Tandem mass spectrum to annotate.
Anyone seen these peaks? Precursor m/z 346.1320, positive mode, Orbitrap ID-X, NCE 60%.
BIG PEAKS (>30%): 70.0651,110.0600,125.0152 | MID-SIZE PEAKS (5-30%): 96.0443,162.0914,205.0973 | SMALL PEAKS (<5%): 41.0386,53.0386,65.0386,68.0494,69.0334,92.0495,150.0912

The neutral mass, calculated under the [M+H]+ assumption, is 346.1320 - 1.0073 = 345.1247 Da.
30 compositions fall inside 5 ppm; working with C18H20ClN3O2 (+0.9 ppm; RDBE 10).
Explaining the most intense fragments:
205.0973 C11H13N2O2+, loss of C7H8ClN
162.0914 C10H12NO+, loss of C8H9ClN2O
125.0152 C7H6Cl+, loss of C11H15N3O2; chlorobenzyl
110.0600 C6H8NO+, loss of C12H13ClN2O
96.0443 C5H6NO+, loss of C13H15ClN2O
70.0651 C4H8N+, loss of C14H13ClN2O2; pyrrolinium (proline/pyrrolidine immonium)
68.0494 C4H6N+, loss of C14H15ClN2O2
This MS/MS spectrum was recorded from C1CC(Oc2ccc(C)cn2)CN1C(=O)NCc1ccc(Cl)cc1, which has the formula C18H20ClN3O2.
